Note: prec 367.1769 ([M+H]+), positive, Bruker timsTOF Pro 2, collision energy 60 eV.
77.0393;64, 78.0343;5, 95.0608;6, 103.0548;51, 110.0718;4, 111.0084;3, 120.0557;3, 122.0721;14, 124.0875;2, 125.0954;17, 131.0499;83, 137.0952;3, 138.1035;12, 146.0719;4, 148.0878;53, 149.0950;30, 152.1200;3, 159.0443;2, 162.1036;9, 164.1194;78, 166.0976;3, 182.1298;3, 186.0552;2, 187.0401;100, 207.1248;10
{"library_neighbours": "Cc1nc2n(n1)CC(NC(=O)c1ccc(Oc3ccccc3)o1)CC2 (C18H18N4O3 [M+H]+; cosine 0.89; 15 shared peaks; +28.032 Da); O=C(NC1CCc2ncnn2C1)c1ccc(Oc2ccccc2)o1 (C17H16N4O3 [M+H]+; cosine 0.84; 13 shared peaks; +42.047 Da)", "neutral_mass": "366.1692", "candidate_formulas": "C20H22N4O3 (+1.2 ppm), C19H26O7 (+4.8 ppm), C10H20F6N8 (-5.2 ppm), C15H28F2N4S2 (-7.4 ppm); 67 CHNOPSFCl formulas within 10 ppm", "formula": "C20H22N4O3", "diagnostic_ions": "77.0393 = phenyl", "smiles": "C(=O)(NC1CCc2nc(C(C)C)nn2C1)c1ccc(Oc2ccccc2)o1", "name": "5-phenoxy-N-[2-(propan-2-yl)-5H,6H,7H,8H-[1,2,4]triazolo[1,5-a]pyridin-6-yl]furan-2-carboxamide"}
